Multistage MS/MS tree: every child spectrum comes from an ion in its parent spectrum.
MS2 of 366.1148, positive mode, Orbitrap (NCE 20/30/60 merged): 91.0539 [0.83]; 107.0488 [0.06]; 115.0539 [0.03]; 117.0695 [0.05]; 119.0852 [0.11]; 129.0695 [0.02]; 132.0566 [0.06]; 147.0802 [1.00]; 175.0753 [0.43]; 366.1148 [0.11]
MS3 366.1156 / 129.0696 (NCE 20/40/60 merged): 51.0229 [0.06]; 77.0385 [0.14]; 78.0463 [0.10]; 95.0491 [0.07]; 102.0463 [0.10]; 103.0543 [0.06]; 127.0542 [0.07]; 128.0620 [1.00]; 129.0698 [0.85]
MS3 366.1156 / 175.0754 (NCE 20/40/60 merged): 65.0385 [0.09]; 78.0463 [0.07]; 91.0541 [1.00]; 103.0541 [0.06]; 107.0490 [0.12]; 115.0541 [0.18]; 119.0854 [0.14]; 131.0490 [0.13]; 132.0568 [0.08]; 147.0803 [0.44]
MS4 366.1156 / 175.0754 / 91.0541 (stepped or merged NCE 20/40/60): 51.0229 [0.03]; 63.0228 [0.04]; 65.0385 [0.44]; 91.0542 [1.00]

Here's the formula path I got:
C21H20NO3S+, minus C11H11NO3S gives C10H9+
C21H20NO3S+, minus C10H9NOS gives C11H11O2+, minus C4H4O2 gives C7H7+
Question: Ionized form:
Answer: [M+H-H2O]+
Question: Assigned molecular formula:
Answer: C21H21NO4S
Question: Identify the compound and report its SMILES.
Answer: c1ccc(OC)c(C2(C(=O)NCC(O)(c3ccsc3)c3ccco3)CC2)c1
